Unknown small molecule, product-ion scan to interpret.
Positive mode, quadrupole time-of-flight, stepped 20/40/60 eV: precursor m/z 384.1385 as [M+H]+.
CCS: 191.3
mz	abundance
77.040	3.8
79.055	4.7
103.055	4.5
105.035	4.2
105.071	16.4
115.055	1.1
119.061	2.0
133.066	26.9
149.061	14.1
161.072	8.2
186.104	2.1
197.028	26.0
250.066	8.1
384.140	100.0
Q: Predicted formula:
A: C20H21N3O3S
Q: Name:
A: 1-[1-(3,4-dihydro-2H-1-benzopyran-6-sulfonyl)pyrrolidin-3-yl]-1H-indazole
Q: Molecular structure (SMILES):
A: O=S(=O)(c1ccc2c(c1)CCCO2)N1CCC(n2ncc3ccccc32)C1
